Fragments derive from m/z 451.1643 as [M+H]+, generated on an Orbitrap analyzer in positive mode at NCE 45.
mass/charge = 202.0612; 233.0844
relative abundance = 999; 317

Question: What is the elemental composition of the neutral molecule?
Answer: C23H23ClN6O2
Question: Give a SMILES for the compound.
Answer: O(C)c1ccc(-n2nccn2)c(C(=O)N2CCCC2(C)c2nc3c(C)c(Cl)ccc3[nH]2)c1
Question: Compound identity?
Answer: Nemorexant
